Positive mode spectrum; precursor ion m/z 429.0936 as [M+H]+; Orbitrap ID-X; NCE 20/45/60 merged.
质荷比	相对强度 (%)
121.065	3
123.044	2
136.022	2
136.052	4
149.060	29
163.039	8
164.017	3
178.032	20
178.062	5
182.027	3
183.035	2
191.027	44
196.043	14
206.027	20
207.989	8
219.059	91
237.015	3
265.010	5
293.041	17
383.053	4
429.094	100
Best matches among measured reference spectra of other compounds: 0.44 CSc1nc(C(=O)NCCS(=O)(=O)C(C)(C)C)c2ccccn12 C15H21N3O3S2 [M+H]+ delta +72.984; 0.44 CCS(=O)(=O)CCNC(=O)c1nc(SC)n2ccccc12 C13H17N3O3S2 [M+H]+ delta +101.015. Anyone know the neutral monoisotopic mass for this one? 428.0864. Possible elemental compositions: C21H20N2O4S2 (-0.3 ppm), C16H18ClF5N4S (+0.6 ppm), C24H19F3S2 (-4.0 ppm); 155 CHNOPSFCl formulas within 5 ppm. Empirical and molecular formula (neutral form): C21H20N2O4S2. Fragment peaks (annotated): 219.059 C11H11N2OS+; 191.027 C9H7N2OS+; 149.060 C9H9O2+. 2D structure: CCn1c(SCC(=O)c2ccc3c(c2)OCCO3)nc2sc3c(c2c1=O)CCC3.
